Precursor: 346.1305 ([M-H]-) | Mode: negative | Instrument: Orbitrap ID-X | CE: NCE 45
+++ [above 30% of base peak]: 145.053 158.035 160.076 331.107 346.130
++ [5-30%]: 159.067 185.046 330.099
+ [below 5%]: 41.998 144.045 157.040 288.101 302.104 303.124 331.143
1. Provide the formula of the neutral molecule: C19H17N5O2
2. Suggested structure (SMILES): CC1(C)C(=O)Nc2ccc(C(=O)Nc3ccc(-n4cnnc4)cc3)cc21
